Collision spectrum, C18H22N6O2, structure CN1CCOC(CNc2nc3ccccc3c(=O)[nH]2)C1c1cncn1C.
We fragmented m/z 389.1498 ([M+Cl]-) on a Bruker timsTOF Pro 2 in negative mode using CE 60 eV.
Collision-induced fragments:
- over 30%: 160.0518 / 184.0522 / 264.0897
- 5 to 30%: 93.0468 / 116.0375 / 117.0456 / 120.0556 / 142.0403 / 198.0674 / 237.0783 / 251.0938 / 279.1096
Ion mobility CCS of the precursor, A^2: 192.0
